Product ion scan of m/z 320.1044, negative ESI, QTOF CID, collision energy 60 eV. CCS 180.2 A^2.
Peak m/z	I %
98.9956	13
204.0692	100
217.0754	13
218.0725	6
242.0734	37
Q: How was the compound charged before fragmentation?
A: [M-H]-
Q: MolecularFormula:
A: C18H15N3O3
Q: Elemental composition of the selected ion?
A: C18H14N3O3-
Q: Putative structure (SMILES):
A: COC(=O)CNC(=O)c1cc(-c2ccncc2)nc2ccccc12
